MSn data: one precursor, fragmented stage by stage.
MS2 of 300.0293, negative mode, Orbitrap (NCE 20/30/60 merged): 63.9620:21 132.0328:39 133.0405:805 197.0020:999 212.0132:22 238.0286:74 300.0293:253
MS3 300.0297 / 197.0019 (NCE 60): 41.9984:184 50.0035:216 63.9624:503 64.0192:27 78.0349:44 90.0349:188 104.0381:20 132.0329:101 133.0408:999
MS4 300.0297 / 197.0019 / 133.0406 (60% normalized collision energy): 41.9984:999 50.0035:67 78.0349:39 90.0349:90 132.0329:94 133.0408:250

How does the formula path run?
C10H10N3O6S-, minus C3H5NO3 gives C7H5N2O3S-, minus O2S gives C7H5N2O-
adduct: [M-H]-
formula: C10H11N3O6S
smiles: O=C(O)C(CO)NS(=O)(=O)c1ccc2[nH]c(=O)[nH]c2c1
